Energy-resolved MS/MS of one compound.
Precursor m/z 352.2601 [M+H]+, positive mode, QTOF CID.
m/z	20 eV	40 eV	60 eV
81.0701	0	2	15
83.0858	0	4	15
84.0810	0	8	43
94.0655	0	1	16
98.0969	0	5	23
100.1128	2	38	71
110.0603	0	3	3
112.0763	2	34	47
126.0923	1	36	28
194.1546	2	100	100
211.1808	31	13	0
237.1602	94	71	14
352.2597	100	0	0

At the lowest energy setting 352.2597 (C19H34N3O3+) is the base peak; at the highest, 194.1546 (C12H20NO+) is.
1. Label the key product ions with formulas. 237.1602 C13H21N2O2+, 211.1808 C12H23N2O+, 194.1546 C12H20NO+, 126.0923 C7H12NO+, 112.0763 C6H10NO+, 100.1128 C6H14N+, 98.0969 C6H12N+, 94.0655 C6H8N+
2. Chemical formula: C19H33N3O3
3. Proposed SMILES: O=C(NC1CCC(O)CC1)N1CCC(C(=O)N2CCCCCC2)CC1
